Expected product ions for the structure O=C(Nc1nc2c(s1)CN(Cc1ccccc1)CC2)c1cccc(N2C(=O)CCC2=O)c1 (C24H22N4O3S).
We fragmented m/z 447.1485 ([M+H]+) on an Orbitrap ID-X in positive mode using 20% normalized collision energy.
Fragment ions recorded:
328.0748:100[C16H14N3O3S+] 120.0801:9[C8H10N+] 202.0499:9[C11H8NO3+] 447.1480:5[C24H23N4O3S+] 91.0537:2[C7H7+]
